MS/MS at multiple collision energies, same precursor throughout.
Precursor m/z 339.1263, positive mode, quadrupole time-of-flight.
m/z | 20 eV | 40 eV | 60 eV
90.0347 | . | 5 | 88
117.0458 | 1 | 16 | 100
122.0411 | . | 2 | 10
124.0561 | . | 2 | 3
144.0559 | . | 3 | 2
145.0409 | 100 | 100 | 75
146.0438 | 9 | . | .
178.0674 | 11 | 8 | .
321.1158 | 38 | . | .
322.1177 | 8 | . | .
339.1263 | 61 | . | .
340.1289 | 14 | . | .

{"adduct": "[M+H]+", "formula": "C18H15FN4O2", "name": "N-[1-(2-fluorophenyl)-2-oxopyrrolidin-3-yl]-1H-indazole-7-carboxamide", "smiles": "O=C(NC1CCN(c2ccccc2F)C1=O)c1cccc2cn[nH]c12"}
